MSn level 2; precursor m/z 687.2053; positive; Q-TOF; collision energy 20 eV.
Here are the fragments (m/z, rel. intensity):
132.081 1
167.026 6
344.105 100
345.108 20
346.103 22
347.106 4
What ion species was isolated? [2M+H]+
Assigned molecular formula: C19H18ClNO3
Annotated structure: Cc1cc(Cl)c(C(=O)N2CCC(C(=O)O)c3ccccc32)cc1C
